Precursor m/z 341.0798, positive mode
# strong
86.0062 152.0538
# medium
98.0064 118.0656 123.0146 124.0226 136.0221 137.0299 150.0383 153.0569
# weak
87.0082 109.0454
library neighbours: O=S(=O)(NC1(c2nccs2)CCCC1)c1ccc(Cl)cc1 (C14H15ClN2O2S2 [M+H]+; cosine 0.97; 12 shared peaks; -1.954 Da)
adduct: [M+H]+
candidate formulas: C23H13FS (+1.0 ppm), C15H17FN2O2S2 (+2.9 ppm), C13H9ClN10 (+7.4 ppm), C13H8F4N6O (+8.7 ppm); 114 CHNOPSFCl formulas within 10 ppm
formula: C15H17FN2O2S2
fragments: 137.0299 C7H7NS+, 98.0064 C4H4NS+, 86.0062 C3H4NS+
smiles: c1c(F)cc(C)cc1S(=O)(=O)NC1(c2nccs2)CCCC1
instrument: Bruker timsTOF Pro 2
collision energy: 60 eV
ccs: 172.7
